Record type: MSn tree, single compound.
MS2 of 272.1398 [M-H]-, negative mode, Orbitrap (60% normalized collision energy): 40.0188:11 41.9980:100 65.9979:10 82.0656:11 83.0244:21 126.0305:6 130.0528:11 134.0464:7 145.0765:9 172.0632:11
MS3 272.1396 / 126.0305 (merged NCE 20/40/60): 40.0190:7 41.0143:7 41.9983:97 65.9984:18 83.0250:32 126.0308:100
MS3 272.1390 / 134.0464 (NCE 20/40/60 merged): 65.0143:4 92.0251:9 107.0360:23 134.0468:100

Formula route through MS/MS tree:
C15H18N3O2-, minus C11H14 gives C4H4N3O2-
What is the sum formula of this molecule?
C15H19N3O2
Can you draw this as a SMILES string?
CC(Nc1cc(=O)n(C(C)C)c(=O)[nH]1)c1ccccc1
Substance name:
Mavacamten
